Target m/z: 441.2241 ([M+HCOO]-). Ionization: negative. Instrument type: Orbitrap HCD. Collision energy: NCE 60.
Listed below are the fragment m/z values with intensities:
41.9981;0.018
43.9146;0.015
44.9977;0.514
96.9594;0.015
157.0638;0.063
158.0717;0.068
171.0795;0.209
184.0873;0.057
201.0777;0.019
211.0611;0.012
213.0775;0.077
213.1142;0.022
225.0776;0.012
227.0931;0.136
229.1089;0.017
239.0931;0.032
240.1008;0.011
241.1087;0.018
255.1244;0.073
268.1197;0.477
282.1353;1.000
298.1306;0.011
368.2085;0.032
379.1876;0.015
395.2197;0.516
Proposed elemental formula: C21H28N6O2. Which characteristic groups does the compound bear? amide; tertiary amine; aniline nitrogen; benzene ring; piperidine; piperazine; pyrimidine. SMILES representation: CNc1ncnc2cc(C(=O)N3CCN(CC(=O)N4CCCCC4)CC3)ccc12.
